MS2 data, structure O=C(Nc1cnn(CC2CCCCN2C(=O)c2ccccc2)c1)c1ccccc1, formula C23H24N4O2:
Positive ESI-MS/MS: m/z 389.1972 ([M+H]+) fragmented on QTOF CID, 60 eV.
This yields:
77.039 = 28
91.055 = 11
105.034 = 100
117.070 = 3
118.067 = 2
202.123 = 48
Ion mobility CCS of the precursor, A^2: 192.2
